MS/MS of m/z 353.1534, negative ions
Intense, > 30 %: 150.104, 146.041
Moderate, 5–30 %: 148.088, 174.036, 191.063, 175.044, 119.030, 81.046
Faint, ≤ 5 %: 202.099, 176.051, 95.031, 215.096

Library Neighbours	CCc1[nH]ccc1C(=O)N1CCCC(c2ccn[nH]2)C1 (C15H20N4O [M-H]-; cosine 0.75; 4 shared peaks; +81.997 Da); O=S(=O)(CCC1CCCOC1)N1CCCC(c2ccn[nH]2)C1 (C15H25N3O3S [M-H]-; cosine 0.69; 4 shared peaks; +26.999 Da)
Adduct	[M-H]-
Neutral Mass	354.1604
Formula	C18H19FN6O
Precursor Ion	C18H18FN6O-
Fragments	215.096 C11H11N4O-; 150.104 C8H12N3-; 148.088 C8H10N3-; 95.031 C6H4F-; 81.046 C4H5N2-
Smiles	O=C(c1cn(Cc2cccc(F)c2)nn1)N1CCCC(c2ccn[nH]2)C1
Instrument	Bruker timsTOF Pro 2
Collision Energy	40 eV
Ccs	181.2
